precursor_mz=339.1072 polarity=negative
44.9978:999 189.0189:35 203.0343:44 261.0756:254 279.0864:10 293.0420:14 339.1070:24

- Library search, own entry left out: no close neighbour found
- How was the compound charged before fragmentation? [M+HCOO]-
- What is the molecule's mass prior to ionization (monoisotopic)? 294.1103
- Formula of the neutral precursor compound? C15H18O6
- Which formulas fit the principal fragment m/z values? 261.0756 C14H13O5-, 203.0343 C11H7O4-, 189.0189 C10H5O4-
- Ontology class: Phenylpropanoids and polyketides > Coumarins and derivatives
- Classification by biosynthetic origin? Shikimates and Phenylpropanoids / Coumarins / Simple coumarins
- Which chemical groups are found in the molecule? alcohol, methoxy, benzene ring
- Give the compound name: Angelitriol
- Deduced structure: COc1cc2oc(=O)ccc2cc1C(O)C(O)C(C)(C)O
- Name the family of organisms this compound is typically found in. Apiaceae
- Instrument: Orbitrap ID-X
- Collision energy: 15% (normalized)
